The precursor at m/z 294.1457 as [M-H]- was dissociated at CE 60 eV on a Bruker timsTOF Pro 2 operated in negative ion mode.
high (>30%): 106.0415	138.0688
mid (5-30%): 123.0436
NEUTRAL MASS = 295.1532
CANDIDATE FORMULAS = C14H21N3O4 (-0.8 ppm), C15H22FN3S (+3.8 ppm), C11H22FN3O5 (-4.7 ppm), C14H24ClF2NO (+5.2 ppm), C12H20F3N3O2 (+7.5 ppm); 21 CHNOPSFCl formulas within 10 ppm
FORMULA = C14H21N3O4
SMILES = n1c(C)cc(OC)nc1NCC(C(=O)O)C1CCOCC1
NAME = 3-[(4-methoxy-6-methylpyrimidin-2-yl)amino]-2-(oxan-4-yl)propanoic acid
